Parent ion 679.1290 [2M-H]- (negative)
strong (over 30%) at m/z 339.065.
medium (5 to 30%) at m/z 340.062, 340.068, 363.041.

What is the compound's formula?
C15H14F2N2O3S
Instrument:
Bruker timsTOF Pro 2
CE:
20 eV
Collision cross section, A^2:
241.4
